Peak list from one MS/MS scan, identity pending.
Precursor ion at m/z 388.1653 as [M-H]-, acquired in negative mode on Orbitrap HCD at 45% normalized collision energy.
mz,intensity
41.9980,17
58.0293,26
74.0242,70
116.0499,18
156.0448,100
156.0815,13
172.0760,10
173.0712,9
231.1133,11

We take [M-H]-, so the intact neutral weighs 388.1653 + 1.0073 = 389.1726 Da.
Formula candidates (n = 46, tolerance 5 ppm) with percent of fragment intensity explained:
C18H23F4N3O2 -0.2 ppm, 100%
C16H20FN9O2 +0.5 ppm, 100%
C17H24N7O2P -0.9 ppm, 100%
C13H21F2N9O3 -2.5 ppm, 100%
C23H23N3O3 -3.5 ppm, 100%
Parsimony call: C23H23N3O3 (-3.5 ppm, RDBE 14) beats C18H23F4N3O2, which covers the fragments equally but needs more heteroatom kinds.
Observed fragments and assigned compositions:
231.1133 C13H15N2O2-, loss of C10H7NO
173.0712 C10H9N2O-, loss of C13H13NO2
172.0760 C11H10NO-, loss of C12H12N2O2
156.0815 C11H10N-, loss of C12H12N2O3
156.0448 C10H6NO-, loss of C13H16N2O2
116.0499 C8H6N-, loss of C15H16N2O3
74.0242 C2H4NO2-, loss of C21H18N2O
58.0293 C2H4NO-, loss of C21H18N2O2
41.9980 CNO-, loss of C22H22N2O2; cyanate
These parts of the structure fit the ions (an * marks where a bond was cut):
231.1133 *N1CC(CC2COCC(=O)N2)c2ccccc21
173.0712 *N(*)C(=O)Cn1ccc2ccccc21
172.0760 *CC(=O)N1CC(C*)c2ccccc21
156.0448 *C(=O)Cn1ccc2ccccc21
Solution: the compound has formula C23H23N3O3 and SMILES C1OCC(=O)NC1CC1CN(C(=O)Cn2ccc3ccccc32)c2ccccc21.
